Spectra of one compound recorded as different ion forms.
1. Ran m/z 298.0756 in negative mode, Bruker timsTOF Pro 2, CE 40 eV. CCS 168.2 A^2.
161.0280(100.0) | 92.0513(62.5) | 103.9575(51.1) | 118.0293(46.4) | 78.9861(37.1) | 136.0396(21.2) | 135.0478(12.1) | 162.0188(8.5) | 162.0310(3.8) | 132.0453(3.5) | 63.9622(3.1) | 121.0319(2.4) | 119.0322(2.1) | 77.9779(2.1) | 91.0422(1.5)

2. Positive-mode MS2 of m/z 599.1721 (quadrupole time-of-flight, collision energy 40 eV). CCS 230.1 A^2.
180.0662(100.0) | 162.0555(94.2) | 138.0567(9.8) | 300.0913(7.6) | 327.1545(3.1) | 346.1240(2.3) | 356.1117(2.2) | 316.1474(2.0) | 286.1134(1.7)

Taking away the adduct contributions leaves 299.0829 from 298.0756 as [M-H]-; 299.0824 from 599.1721 as [2M+H]+.
Formula	C13H17NO5S
Fragments	from the [M-H]- precursor, 161.0280 C6H9O3S-; 118.0293 C7H4NO-; 103.9575 C2O3S-; 92.0513 C6H6N-; 78.9861 CH3O2S-
Smiles	c1cc(NC(=O)CS(=O)(=O)C(C)(C)C)cc(C(=O)O)c1
